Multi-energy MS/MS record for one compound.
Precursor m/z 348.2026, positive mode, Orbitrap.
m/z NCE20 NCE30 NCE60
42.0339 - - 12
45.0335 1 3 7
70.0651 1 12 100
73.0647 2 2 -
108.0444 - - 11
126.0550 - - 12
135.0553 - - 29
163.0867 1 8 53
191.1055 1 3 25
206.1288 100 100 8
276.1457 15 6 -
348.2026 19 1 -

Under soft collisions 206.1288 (C11H16N3O+) leads; under hard collisions 70.0651 (C4H8N+) leads.
Question: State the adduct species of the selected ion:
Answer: [M+H]+
Question: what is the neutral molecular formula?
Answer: C17H25N5O3
Question: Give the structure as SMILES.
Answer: CCOC(C)c1noc(CN2CCN(c3cncc(OC)c3)CC2)n1
